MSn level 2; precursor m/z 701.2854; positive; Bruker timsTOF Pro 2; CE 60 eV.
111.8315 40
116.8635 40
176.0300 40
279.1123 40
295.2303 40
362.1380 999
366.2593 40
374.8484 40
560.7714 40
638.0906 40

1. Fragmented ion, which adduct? [2M+Na]+
2. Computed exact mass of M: 339.1471
3. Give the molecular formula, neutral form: C20H21NO4
4. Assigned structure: CC(Cc1ccc(NC(=O)Cc2ccc3c(c2)CCO3)cc1)C(=O)O
